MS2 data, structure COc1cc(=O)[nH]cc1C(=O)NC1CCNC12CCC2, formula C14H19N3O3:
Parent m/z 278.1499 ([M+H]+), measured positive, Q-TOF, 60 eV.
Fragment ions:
77.003(0.14) "C5HO+"|82.066(0.20) "C5H8N+"|92.998(0.74) "C5HO2+"|94.030(0.11) "C5H4NO+"|
98.097(0.08) "C6H12N+"|109.029(0.19) "C6H5O2+"|110.098(0.24) "C7H12N+"|120.009(0.19) "C6H2NO2+"|
122.025(0.13) "C6H4NO2+"|124.040(0.23) "C6H6NO2+"|125.024(0.19)|152.035(1.00) "C7H6NO3+"
CCS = 167.1
